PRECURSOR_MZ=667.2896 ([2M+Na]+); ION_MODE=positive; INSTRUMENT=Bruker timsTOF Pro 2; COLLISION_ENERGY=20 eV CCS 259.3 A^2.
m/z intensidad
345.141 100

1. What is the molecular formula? C14H21F3N2O3
